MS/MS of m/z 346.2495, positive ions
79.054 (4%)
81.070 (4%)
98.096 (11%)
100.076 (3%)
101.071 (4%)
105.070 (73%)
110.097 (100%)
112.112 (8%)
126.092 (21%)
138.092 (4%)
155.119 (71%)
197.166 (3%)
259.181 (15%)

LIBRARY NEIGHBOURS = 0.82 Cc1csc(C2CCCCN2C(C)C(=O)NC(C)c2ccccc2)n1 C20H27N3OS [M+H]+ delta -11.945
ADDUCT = [M+H]+
FORMULA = C20H31N3O2
NEUTRAL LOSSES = C4H9NO (morpholine) to 259.181
SMILES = CC(NC(=O)CN1CCCCC1CN1CCOCC1)c1ccccc1
NAME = 2-{2-[(morpholin-4-yl)methyl]piperidin-1-yl}-N-(1-phenylethyl)acetamide
INSTRUMENT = Bruker timsTOF Pro 2
COLLISION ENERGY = 40 eV
CCS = 182.5
